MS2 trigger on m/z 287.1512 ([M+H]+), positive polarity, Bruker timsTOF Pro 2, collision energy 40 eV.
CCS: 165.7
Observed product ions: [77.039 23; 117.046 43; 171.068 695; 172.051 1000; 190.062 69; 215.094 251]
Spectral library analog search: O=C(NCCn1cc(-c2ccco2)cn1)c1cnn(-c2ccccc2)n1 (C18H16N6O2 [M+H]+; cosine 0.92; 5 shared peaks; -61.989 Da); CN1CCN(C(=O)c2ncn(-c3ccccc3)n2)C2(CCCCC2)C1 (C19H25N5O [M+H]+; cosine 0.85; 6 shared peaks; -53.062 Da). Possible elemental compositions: C8H18N10S (+0.9 ppm), C7H20ClFN8O (+2.3 ppm), C15H18N4O2 (+3.3 ppm), C7H23ClN8S (-5.5 ppm), C10H19ClN8 (+6.3 ppm); 22 CHNOPSFCl formulas within 10 ppm. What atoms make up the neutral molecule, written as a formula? C15H18N4O2. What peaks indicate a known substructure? 77.039 = phenyl. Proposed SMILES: CC1CCOCCN1C(=O)c1ncn(-c2ccccc2)n1.
